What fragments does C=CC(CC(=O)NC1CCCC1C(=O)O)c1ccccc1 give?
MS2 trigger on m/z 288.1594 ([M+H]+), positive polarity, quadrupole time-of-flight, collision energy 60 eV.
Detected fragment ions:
# LOW ABUNDANCE (≤ 5 %)
131.0862 [C10H11+],103.0545 [C8H7+],94.0656 [C6H8N+],84.0813 [C5H10N+],69.0707 [C5H9+]
# LESS ABUNDANT (5–30 %)
112.0760 [C6H10NO+],67.0548 [C5H7+],65.0391 [C5H5+]
# ABUNDANT (> 30 %)
117.0701 [C9H9+],115.0545 [C9H7+],95.0495 [C6H7O+],91.0545 [C7H7+]
CCS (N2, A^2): 164.2
